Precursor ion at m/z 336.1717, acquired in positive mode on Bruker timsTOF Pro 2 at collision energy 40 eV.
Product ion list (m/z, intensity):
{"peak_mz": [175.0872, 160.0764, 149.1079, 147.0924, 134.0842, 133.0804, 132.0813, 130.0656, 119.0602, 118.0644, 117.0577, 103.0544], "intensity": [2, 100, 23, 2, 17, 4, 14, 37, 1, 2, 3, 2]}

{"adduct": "[M+H]+", "formula": "C20H21N3O2", "groups": "amide, methoxy, aniline nitrogen, benzene ring, indole", "smiles": "COc1cccc2[nH]cc(CC(=O)N3CCN(C)c4ccccc43)c12"}
